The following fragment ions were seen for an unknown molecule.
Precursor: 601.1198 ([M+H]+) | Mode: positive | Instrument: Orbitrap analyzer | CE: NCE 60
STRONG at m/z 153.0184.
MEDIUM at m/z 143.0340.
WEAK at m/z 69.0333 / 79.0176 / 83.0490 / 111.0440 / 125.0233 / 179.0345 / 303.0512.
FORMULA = C28H24O15
CLASS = Phenylpropanoids and polyketides > Flavonoids > Flavonoid glycosides
GROUPS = ester, phenol, alcohol, glycoside, benzene ring
SMILES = C1(C)OC(Oc2c(-c3ccc(O)c(O)c3)oc3cc(O)cc(O)c3c2=O)C(OC(=O)c2cc(O)c(O)c(O)c2)C(O)C1O
NAME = 2''-O-Galloylquercitrin
MAIN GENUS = Persicaria
